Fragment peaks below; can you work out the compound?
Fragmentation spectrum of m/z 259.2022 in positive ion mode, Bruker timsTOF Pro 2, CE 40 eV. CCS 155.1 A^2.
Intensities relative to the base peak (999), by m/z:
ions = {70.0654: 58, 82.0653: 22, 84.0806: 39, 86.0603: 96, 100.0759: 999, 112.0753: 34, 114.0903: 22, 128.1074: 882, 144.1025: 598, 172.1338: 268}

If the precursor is [M+H]+, then M = 259.2022 - 1.0073 = 258.1949 Da.
At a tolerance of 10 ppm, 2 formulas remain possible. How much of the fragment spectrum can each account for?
C13H26N2O3 +2.2 ppm, 98%
C11H23FN6 -7.4 ppm, 6%
Since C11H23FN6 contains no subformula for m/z 144.1025, and C13H26N2O3 yields C7H14NO2+, the latter is preferred.
Top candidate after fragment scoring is C13H26N2O3 at +2.2 ppm with RDBE 2.
Key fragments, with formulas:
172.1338 C9H18NO2+, loss of morpholine (C4H9NO)
144.1025 C7H14NO2+, loss of C6H13NO
128.1074 C7H14NO+, loss of C6H13NO2
112.0753 C6H10NO+, loss of C7H17NO2
100.0759 C5H10NO+, loss of C8H17NO2; methylene-morpholinium
86.0603 C4H8NO+, loss of C9H19NO2
84.0806 C5H10N+, loss of C8H17NO3
70.0654 C4H8N+, loss of C9H19NO3; pyrrolinium (proline/pyrrolidine immonium)
Here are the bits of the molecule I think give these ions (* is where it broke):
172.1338 *CCCN1CC(OC)CC1CO
144.1025 *CN1CC(OC)CC1CO
128.1074 *CCCN1CCOCC1
112.0753 *CCN1CCOCC1
Pretty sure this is COC1CC(CO)N(CCCN2CCOCC2)C1 - formula checks out as C13H26N2O3.
